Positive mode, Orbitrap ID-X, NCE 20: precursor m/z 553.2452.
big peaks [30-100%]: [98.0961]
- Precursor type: [M+H]+
- Assigned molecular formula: C32H32N4O5
- Resolved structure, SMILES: Cc1ccc(NC(=O)c2ccc3c(c2)OCCO3)cc1NC(=O)c1ccc2nc(OCCN3CCCC3)ccc2c1
